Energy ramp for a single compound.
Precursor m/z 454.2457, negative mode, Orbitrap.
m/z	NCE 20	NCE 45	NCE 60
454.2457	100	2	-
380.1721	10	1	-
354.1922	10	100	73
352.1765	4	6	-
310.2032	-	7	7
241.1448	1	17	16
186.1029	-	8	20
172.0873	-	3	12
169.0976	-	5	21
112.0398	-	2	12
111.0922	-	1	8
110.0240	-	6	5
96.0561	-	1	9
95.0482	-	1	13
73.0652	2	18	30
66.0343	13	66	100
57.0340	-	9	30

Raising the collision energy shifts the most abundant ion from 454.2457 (C24H32N5O4-) to 66.0343 (C4H4N-).
Precursor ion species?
[M-H]-
Formula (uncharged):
C24H33N5O4
Predicted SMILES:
Cc1cc(N2CCN(C3CC(C(=O)O)N(C(=O)OC(C)(C)C)C3)CC2)n(-c2ccccc2)n1
